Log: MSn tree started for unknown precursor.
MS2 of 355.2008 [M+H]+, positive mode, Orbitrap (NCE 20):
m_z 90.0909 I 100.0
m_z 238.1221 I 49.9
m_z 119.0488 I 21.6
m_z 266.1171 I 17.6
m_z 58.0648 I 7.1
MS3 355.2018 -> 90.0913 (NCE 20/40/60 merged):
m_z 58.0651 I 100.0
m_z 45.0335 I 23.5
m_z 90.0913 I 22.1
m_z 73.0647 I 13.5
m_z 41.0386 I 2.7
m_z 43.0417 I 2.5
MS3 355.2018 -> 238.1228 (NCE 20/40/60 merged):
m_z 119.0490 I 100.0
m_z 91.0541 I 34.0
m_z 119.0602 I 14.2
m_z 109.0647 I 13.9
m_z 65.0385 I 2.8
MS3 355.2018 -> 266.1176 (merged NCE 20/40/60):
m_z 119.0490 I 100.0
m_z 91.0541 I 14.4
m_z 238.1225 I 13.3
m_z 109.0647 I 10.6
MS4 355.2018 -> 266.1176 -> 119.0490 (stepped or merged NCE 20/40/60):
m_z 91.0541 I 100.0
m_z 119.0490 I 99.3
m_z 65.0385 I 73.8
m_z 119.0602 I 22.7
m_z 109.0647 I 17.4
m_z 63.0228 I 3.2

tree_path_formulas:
C21H27N2O3+ -(C17H15NO2)-> C4H12NO+
C21H27N2O3+ -(C5H11NO2)-> C16H16NO+
C21H27N2O3+ -(C4H11NO)-> C17H16NO2+ -(C9H9NO)-> C8H7O+
What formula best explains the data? C21H26N2O3. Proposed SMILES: COCCCNC(=O)C(Cc1ccccc1)NC(=O)c1ccc(C)cc1.
